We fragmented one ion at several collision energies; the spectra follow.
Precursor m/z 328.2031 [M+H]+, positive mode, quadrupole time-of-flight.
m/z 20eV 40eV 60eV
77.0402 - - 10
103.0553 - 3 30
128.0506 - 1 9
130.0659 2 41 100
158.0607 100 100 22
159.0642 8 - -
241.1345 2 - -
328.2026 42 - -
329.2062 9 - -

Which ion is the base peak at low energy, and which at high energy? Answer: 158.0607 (C10H8NO+) and 130.0659 (C9H8N+), respectively.
Question: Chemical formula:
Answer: C19H25N3O2
Question: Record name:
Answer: 1-methyl-4-[(2R,3R)-2-methyl-3-(morpholin-4-yl)pyrrolidine-1-carbonyl]-1H-indole
Question: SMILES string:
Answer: CC1C(N2CCOCC2)CCN1C(=O)c1cccc2c1ccn2C
